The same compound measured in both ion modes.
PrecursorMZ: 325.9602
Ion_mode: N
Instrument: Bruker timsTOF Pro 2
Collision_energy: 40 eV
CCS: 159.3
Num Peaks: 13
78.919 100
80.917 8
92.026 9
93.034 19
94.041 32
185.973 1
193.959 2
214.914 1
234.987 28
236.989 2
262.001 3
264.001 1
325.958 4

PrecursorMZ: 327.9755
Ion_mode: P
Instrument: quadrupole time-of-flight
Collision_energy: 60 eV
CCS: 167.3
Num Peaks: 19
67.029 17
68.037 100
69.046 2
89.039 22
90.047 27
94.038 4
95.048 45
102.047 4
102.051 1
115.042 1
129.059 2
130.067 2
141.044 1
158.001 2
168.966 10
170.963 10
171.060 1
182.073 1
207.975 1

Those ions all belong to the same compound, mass 326.9675 from 325.9602 as [M-H]-, 326.9682 from 327.9755 as [M+H]+.
Anyone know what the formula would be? C11H10BrN3O2S
For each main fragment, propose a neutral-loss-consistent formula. from the [M-H]- precursor, 94.041 C4H4N3-, 92.026 C4H2N3-, 78.919 Br-
Output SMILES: Cc1cc(Br)ccc1S(=O)(=O)Nc1cnccn1
